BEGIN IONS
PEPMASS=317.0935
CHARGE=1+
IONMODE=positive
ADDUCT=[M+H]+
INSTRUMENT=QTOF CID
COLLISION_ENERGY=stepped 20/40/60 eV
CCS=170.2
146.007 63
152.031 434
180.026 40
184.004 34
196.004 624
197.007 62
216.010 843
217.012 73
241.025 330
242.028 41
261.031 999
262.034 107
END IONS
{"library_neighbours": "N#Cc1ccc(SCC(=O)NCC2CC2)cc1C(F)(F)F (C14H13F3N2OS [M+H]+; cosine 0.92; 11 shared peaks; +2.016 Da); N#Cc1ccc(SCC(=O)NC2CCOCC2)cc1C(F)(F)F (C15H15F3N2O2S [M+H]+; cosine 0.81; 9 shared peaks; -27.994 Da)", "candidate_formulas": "C14H15F3N2OS (+1.6 ppm), C10H14FN6O3P (+4.2 ppm), C11H19F2O6P (-7.9 ppm), C24H12O (-8.2 ppm), C16H14ClFN4 (-9.1 ppm); 69 CHNOPSFCl formulas within 10 ppm", "formula": "C14H15F3N2OS", "smiles": "CC(C)(C)NC(=O)CSc1ccc(C#N)c(C(F)(F)F)c1"}
